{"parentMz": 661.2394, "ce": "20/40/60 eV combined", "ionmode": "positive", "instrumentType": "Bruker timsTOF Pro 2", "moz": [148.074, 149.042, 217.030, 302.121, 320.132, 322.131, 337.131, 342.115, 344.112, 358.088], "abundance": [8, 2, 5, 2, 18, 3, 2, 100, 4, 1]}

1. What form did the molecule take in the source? [2M+Na]+
2. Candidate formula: C17H21NO3S
3. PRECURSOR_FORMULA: C34H42N2NaO6S2+
4. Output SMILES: C(C)(CN(C(=O)C1SCCc2ccccc21)C1CC1)C(=O)O
